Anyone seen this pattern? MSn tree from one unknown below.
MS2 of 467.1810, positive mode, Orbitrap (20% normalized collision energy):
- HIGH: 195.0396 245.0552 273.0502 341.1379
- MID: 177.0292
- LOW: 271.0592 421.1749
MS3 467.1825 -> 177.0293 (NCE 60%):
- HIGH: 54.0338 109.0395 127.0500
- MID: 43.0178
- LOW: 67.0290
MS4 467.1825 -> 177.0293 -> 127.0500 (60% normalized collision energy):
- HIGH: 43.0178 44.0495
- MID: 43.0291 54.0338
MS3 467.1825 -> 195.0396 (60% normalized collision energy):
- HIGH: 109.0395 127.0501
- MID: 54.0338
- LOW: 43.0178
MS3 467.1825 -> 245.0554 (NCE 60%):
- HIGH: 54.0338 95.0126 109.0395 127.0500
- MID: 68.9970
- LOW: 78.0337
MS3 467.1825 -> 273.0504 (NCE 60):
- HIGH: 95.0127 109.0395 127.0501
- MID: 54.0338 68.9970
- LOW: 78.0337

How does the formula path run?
C25H27N2O7+ -(C17H22O4)-> C8H5N2O3+
C25H27N2O7+ -(C17H20O3)-> C8H7N2O4+
C25H27N2O7+ -(C13H18O3)-> C12H9N2O4+
C25H27N2O7+ -(C12H18O2)-> C13H9N2O5+
adduct: [M+H]+
formula: C25H26N2O7
smiles: o1cccc1C(=O)C1=C(O)C(=O)N(c2cc(C)on2)C1c1ccc(OCCC(C)C)c(OC)c1
